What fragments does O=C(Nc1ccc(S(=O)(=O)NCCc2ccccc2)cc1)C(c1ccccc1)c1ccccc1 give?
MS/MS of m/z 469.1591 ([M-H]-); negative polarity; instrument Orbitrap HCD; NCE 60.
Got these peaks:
over 30%: 167.086
5 to 30%: 165.070, 181.991, 197.002
up to 5%: 91.055, 133.040, 301.064
